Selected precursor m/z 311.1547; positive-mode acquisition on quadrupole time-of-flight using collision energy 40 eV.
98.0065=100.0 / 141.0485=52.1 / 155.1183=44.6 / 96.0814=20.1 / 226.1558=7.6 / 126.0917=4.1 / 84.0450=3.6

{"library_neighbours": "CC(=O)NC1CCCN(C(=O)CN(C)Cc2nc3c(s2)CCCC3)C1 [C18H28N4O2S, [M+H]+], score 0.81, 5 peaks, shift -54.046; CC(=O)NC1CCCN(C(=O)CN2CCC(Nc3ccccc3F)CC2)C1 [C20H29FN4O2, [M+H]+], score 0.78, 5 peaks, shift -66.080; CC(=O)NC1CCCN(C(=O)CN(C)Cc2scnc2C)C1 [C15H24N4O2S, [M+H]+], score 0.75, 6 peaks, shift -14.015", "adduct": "[M+H]+", "formula": "C14H22N4O2S", "fragments": "155.1183 C8H15N2O+, 141.0485 C6H9N2S+, 98.0065 C4H4NS+", "smiles": "CC(=O)NC1CCCN(C(=O)CN(C)Cc2nccs2)C1"}
